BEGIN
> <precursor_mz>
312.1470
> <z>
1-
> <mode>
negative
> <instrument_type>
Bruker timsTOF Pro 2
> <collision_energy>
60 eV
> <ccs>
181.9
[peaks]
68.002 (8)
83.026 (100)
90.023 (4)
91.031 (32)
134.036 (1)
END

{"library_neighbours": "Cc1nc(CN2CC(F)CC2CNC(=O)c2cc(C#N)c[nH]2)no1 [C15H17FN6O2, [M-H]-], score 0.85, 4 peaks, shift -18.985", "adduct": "[M-H]-", "neutral_mass": "313.1539", "formula": "C16H19N5O2", "fragments": "91.031 C5H3N2-, 90.023 C5H2N2-, 83.026 C3H3N2O-, 68.002 C2N2O-", "groups": "amide; nitrile", "smiles": "Cc1nc(C2(NC(=O)c3cc(C#N)c[nH]3)CCCCCC2)no1", "name": "4-cyano-N-[1-(5-methyl-1,2,4-oxadiazol-3-yl)cycloheptyl]-1H-pyrrole-2-carboxamide"}
